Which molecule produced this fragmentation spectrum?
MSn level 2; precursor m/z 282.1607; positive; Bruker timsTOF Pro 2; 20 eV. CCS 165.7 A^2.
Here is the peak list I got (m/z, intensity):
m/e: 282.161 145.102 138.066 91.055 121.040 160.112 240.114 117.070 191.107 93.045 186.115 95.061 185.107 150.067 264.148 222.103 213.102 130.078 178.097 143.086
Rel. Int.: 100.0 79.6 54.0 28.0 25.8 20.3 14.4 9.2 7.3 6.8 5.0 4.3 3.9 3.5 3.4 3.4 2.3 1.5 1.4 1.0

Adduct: [M+H]+
Formula: C17H19N3O
Smiles: Cc1cnc(C(=O)NC(Cc2ccccc2)C2CC2)cn1
